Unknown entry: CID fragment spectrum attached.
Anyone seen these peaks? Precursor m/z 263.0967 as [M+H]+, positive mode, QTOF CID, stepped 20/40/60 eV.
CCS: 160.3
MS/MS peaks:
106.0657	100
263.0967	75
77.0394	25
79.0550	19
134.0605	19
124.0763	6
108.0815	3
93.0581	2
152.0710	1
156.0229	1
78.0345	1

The [M+H]+ assignment implies a neutral mass of 263.0967 - 1.0073 = 262.0894 Da.
Of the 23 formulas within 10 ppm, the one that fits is C12H14N4OS (+2.3 ppm, RDBE 8).
Identify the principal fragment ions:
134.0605 C8H8NO+, loss of C4H7N3S
106.0657 C7H8N+, loss of C5H7N3OS
77.0394 C6H5+, loss of C6H10N4OS
Substructures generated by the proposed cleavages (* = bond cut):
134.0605 *C(=O)c1cc(CC)ccn1
106.0657 *c1cc(CC)ccn1
Name: 4-ethyl-N-(5-ethyl-1,3,4-thiadiazol-2-yl)pyridine-2-carboxamide; Formula: C12H14N4OS; SMILES: CCc1ccnc(C(=O)Nc2nnc(CC)s2)c1
Closely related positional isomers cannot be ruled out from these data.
